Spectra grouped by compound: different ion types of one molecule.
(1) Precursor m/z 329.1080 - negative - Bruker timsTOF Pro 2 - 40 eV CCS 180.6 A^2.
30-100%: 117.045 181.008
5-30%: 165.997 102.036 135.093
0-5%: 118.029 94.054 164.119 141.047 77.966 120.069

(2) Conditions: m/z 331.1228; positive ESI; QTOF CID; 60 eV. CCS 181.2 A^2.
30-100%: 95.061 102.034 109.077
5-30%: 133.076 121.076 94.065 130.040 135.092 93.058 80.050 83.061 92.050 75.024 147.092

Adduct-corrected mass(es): 330.1153 from 329.1080 as [M-H]-, 330.1155 from 331.1228 as [M+H]+.
FORMULA: C16H18N4O2S
FRAGMENTS: from the [M-H]- precursor, 181.008 C7H5N2O2S-; 165.997 C7H4NO2S-; 135.093 C8H11N2-; 117.045 C7H5N2-; 102.036 C7H4N-
SMILES: Cc1cc(C2CCCCN2S(=O)(=O)c2cccc(C#N)c2)[nH]n1
NAME: 3-{[2-(3-methyl-1H-pyrazol-5-yl)piperidin-1-yl]sulfonyl}benzonitrile
